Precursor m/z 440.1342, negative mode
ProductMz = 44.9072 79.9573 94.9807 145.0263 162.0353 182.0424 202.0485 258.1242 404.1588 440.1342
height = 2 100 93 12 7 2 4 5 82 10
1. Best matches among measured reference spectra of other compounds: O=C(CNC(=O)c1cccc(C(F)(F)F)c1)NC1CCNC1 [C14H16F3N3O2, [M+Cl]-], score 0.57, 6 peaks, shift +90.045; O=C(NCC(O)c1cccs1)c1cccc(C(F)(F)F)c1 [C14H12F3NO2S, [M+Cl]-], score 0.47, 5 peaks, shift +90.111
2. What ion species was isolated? [M+Cl]-
3. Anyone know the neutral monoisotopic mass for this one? 405.1664
4. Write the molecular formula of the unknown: C21H22F3N3O2
5. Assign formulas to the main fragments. 404.1588 C21H21F3N3O2-, 202.0485 C9H7F3NO-, 145.0263 C7H4F3-
6. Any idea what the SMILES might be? C(NC(=O)c1cccc(C(F)(F)F)c1)C(=O)NC1CCN(Cc2ccccc2)C1
7. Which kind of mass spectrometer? Orbitrap ID-X, MSn scans merged into one pseudo-MS2
8. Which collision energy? merged NCE 15/20/30/40/60
